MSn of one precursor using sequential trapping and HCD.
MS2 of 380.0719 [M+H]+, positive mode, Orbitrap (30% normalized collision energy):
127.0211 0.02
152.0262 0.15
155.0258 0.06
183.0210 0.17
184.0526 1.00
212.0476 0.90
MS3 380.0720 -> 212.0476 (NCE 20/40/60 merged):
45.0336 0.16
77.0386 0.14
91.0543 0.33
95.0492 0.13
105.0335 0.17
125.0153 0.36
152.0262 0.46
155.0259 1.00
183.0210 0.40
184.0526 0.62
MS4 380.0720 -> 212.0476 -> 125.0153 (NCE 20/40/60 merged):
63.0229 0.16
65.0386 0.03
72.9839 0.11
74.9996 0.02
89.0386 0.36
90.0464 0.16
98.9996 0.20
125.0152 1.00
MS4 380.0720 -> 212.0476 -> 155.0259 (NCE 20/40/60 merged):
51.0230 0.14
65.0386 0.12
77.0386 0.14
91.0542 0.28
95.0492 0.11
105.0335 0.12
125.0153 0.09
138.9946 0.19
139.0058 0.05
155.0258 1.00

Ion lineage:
C18H19ClNO4S+ -(C8H8O2S)-> C10H11ClNO2+ -(C3H5NO2)-> C7H6Cl+
C18H19ClNO4S+ -(C8H8O2S)-> C10H11ClNO2+ -(C2H3NO)-> C8H8ClO+
FORMULA	C18H18ClNO4S
SMILES	COC(=O)C(c1ccccc1Cl)N1CCc2sc(OC(C)=O)cc2C1
NAME	vicagrel
